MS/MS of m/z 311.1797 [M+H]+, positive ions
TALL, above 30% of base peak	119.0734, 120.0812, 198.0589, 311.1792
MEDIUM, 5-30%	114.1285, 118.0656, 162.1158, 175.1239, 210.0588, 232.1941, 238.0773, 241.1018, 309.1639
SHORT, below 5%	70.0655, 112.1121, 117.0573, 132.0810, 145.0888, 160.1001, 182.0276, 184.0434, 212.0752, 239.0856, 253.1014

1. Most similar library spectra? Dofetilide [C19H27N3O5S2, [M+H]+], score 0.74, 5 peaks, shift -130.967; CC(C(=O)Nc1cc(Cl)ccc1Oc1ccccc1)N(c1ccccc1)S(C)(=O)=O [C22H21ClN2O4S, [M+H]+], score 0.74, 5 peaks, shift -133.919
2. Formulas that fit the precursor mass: C11H21F3N6O (-1.5 ppm), C21H23FO (-2.8 ppm), C16H26N2O2S (+3.0 ppm), C18H27ClO2 (+7.9 ppm), C21H26S (-10.0 ppm); 25 CHNOPSFCl formulas within 10 ppm
3. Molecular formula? C16H26N2O2S
4. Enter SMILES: CC(C)CCN1CCN(c2ccc(S(C)(=O)=O)cc2)CC1
5. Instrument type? Bruker timsTOF Pro 2
6. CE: 40 eV
7. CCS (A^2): 186.9
